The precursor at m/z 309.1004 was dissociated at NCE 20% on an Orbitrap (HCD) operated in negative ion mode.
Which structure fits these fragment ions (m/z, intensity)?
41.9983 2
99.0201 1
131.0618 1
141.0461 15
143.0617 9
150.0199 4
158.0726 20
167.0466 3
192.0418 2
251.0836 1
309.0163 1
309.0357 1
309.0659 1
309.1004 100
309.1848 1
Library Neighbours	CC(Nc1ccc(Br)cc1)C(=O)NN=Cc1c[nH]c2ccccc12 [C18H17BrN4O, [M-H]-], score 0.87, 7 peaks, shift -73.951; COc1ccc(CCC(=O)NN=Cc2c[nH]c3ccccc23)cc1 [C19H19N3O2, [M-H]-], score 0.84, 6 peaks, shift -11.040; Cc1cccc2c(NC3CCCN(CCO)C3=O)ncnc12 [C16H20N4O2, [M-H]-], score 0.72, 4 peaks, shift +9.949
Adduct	[M-H]-
Formula	C16H14N4O3
Fragments	158.0726 C9H8N3-; 143.0617 C9H7N2-; 141.0461 C9H5N2-
Diagnostic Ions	41.9983 = cyanate
Groups	amide, benzene ring, indole, furan
Smiles	O=C(CNC(=O)c1ccco1)NN=Cc1c[nH]c2ccccc12
